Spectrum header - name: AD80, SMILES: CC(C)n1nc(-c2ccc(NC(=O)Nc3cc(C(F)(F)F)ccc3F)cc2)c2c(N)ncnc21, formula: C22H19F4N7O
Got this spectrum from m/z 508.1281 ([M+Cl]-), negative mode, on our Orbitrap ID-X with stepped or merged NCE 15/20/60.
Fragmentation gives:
178.028; 32
224.057; 6
224.081; 18
225.089; 3 "C11H9N6-"
250.060; 5
251.068; 19
267.135; 13 "C14H15N6-"
293.115; 100
472.150; 37 "C22H18F4N7O-"
